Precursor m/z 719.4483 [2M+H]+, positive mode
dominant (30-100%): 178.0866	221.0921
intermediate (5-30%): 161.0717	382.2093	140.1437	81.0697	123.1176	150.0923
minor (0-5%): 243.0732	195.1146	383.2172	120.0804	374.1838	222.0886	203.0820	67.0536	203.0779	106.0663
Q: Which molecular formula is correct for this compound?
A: C20H29N3O3
Q: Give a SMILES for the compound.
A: COCC(=O)Nc1cccc(CNC(=O)N2CC3CCCCCCC32)c1
Q: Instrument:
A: Bruker timsTOF Pro 2
Q: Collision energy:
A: 60 eV
Q: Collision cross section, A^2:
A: 269.4
